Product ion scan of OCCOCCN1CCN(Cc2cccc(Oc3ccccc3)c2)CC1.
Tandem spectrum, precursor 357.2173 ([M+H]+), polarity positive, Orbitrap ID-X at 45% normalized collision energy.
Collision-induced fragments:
83.0601 4 (C4H7N2+) / 84.0679 6 (C4H8N2+) / 84.0805 3 (C5H10N+) / 99.0914 18 (C5H11N2+) / 111.0914 10 (C6H11N2+) / 112.0993 7 (C6H12N2+) / 113.1071 2 (C6H13N2+) / 155.0854 4 (C12H11+) / 165.0700 2 (C13H9+) / 168.0572 2 (C12H8O+) / 173.1285 11 (C8H17N2O2+) / 183.0806 100 (C13H11O+) / 357.2181 3 (C21H29N2O3+)
